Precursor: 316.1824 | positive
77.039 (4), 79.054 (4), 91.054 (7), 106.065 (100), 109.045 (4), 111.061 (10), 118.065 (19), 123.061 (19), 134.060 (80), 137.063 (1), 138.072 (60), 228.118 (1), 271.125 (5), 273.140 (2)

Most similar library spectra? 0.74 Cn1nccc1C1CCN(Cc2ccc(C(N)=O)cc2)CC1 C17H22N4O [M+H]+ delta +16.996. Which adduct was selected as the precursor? [M+H]+. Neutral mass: 315.1747. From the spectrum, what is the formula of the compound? C18H22FN3O. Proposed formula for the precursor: C18H23FN3O+. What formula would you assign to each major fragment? 271.125 C16H16FN2O+, 138.072 C8H9FN+, 134.060 C8H8NO+, 123.061 C8H8F+, 118.065 C8H8N+, 111.061 C7H8F+, 106.065 C7H8N+, 91.054 C7H7+. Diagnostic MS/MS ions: 109.045 = fluorobenzyl, 91.054 = benzyl/tropylium, 77.039 = phenyl. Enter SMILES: Cc1ccc(CC(=O)NCc2ccc(CN(C)C)c(F)c2)cn1. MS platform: Bruker timsTOF Pro 2. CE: 40 eV. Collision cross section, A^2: 164.4.
